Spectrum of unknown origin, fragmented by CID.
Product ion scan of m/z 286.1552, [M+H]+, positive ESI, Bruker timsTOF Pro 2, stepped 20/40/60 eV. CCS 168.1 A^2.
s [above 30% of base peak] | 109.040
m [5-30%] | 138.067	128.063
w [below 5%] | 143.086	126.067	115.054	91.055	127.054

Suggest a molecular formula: C16H19N3O2. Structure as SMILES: Cc1cc(C(=O)NCC2CCOC2c2ccccc2)[nH]n1.
